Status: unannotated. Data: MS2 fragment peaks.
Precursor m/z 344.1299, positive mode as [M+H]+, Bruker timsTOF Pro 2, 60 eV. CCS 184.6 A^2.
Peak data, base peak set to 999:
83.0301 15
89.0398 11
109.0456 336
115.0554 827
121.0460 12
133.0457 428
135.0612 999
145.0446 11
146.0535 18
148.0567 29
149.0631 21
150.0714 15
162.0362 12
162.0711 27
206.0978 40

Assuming [M+H]+, what neutral mass results? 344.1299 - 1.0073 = 343.1226 Da.
Accurate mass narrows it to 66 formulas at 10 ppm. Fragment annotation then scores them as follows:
C12H18FN7O2S -0.1 ppm, 100%
C19H18FNO4 +1.9 ppm, 97%
C20H14FN5 -2.0 ppm, 97%
Although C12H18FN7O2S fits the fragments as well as C19H18FNO4 does, the formula is C19H18FNO4 (+1.9 ppm, RDBE 11).
Candidate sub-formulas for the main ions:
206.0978 C12H13FNO+, loss of C7H6O3
135.0612 C9H8F+, loss of C10H11NO4
133.0457 C9H6F+, loss of C10H13NO4
109.0456 C7H6F+, loss of C12H13NO4; fluorobenzyl
Each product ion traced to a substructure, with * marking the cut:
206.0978 *CCNC(=O)C1(c2ccc(F)cc2)CC1
135.0612 *C1(c2ccc(F)cc2)CC1
133.0457 *C1(c2ccc(F)cc2)CC1
The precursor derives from N-[2-(1,3-dioxaindan-5-yloxy)ethyl]-1-(4-fluorophenyl)cyclopropane-1-carboxamide (C19H18FNO4), SMILES O=C(NCCOc1ccc2c(c1)OCO2)C1(c2ccc(F)cc2)CC1.
